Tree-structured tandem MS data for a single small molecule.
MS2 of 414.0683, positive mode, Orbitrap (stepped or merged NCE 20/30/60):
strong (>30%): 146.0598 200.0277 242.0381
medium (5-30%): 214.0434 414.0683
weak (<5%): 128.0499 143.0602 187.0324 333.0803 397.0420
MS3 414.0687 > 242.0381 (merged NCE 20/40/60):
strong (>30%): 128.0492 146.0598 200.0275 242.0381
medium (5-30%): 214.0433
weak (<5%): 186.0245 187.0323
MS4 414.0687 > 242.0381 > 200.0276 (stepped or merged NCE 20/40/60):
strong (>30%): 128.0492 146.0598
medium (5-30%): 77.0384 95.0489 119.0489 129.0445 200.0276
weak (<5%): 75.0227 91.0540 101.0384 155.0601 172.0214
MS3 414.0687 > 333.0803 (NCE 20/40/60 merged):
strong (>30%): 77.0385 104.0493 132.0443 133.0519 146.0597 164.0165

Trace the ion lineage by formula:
C18H16N5O3S2+ -(C6H8N2O2S)-> C12H8N3OS+ -(C2H2O)-> C10H6N3S+
C18H16N5O3S2+ -(H3NO2S)-> C18H13N4OS+
Adduct	[M+H]+
Formula	C18H15N5O3S2
Smiles	NS(=O)(=O)c1ccc(NC(=O)CSc2nnc3ccc4ccccc4n23)cc1
